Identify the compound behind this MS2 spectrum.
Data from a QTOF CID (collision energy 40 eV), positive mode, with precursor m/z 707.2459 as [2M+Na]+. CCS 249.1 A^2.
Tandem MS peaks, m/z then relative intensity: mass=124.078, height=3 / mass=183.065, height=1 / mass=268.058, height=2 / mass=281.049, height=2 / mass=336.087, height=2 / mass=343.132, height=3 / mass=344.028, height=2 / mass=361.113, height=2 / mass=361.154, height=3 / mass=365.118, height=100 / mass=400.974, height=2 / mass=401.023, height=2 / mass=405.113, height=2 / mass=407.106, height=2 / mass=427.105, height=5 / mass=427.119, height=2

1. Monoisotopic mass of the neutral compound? 342.1292
2. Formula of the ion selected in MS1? C36H32F4N8NaO2+
3. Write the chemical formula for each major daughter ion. 365.118 C18H16F2N4NaO+
4. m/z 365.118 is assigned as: C18H16F2N4NaO+
5. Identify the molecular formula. C18H16F2N4O
6. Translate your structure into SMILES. CC(Cc1c(F)cccc1F)NC(=O)c1cccc(-n2cncn2)c1
